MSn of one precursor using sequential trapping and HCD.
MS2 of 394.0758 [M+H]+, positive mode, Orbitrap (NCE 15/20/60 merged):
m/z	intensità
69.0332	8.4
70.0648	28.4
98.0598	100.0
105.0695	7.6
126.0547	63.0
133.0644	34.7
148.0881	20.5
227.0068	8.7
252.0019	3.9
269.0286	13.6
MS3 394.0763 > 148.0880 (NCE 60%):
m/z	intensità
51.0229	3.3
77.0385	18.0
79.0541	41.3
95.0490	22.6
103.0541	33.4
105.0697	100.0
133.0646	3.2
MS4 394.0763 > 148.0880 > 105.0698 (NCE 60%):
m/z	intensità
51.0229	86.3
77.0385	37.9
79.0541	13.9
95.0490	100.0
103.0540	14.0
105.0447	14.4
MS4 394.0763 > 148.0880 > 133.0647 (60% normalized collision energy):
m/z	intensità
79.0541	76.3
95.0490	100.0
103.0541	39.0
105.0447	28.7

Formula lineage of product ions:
C17H21BrN3O3+ -(C7H9BrN3O2)-> C10H12O+ -(C2H3O)-> C8H9+
C17H21BrN3O3+ -(C7H9BrN3O2)-> C10H12O+ -(CH3)-> C9H9O+
Q: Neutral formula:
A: C17H20BrN3O3
Q: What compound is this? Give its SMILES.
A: CC(C)C(Oc1ccc(Br)cc1)c1noc(CN2CCCC2=O)n1
